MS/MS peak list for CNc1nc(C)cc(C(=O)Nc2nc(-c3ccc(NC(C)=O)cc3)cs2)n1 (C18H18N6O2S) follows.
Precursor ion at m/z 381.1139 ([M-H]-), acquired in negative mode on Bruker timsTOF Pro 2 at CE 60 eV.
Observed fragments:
<mz>117.047 120.056 134.035 134.039 138.067 150.013 159.056 164.029 182.039 188.027 190.032 190.074 215.025 216.021 230.037 231.041 231.047 231.051</mz>
<rel_int>23 7 2 5 3 3 10 5 2 10 6 100 4 4 2 3 4 2</rel_int>
<assignment>"" "C6H6N3-" "C6H4N3O-" "" "C6H8N3O-" "" "" "" "" "C9H6N3S-" "" "" "" "" "" "" "" ""</assignment>
Ion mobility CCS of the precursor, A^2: 284.1
